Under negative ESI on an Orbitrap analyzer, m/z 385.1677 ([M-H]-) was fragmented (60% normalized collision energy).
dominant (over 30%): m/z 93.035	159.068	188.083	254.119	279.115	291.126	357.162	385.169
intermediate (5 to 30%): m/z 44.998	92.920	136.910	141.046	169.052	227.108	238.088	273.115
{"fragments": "357.162 C23H21N2O2-; 291.126 C17H15N4O-; 279.115 C17H15N2O2-; 227.108 C15H15O2-; 188.083 C10H10N3O-; 169.052 C9H5N4-; 159.068 C8H7N4-; 93.035 C6H5O-", "neutral_losses": "N2 (nitrogen) to 357.162", "formula": "C23H22N4O2", "smiles": "CC1(C)CC(=O)C2=C(C1)Nc1nc(-c3ccccc3)nn1C2c1cccc(O)c1"}
